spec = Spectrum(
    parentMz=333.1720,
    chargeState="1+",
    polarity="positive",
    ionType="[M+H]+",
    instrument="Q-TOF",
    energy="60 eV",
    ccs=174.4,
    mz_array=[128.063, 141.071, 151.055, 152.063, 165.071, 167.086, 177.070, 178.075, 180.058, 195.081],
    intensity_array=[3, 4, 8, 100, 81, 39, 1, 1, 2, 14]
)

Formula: C20H20N4O
Groups: amide; benzene ring
Smiles: Cc1ccccc1-c1ccccc1C(=O)N1CCCn2nncc2C1
